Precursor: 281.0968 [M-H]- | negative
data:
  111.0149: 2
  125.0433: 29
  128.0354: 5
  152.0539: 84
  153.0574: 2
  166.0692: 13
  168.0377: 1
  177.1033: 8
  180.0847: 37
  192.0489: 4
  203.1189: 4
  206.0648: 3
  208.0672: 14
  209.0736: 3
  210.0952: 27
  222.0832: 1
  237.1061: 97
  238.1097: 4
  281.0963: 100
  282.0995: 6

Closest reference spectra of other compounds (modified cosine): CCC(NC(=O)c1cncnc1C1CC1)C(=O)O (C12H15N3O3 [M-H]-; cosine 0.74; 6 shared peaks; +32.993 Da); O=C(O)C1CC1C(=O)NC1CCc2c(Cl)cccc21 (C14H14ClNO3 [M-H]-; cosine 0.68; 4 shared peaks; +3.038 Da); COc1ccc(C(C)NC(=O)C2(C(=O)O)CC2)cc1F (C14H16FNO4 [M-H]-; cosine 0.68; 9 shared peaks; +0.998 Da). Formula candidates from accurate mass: C13H18N2O3S (+0.9 ppm), C12H23ClO3S (-5.6 ppm), C15H19ClO3 (+6.4 ppm), C13H21ClF2S (+7.2 ppm); 32 CHNOPSFCl formulas within 10 ppm. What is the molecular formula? C13H18N2O3S. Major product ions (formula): 237.1061 C12H17N2OS-; 208.0672 C10H12N2OS-; 152.0539 C8H10NS-. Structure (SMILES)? CC(C(=O)O)N(C)C(=O)c1scnc1C1CCCC1. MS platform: Bruker timsTOF Pro 2. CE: 20 eV. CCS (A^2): 166.5.
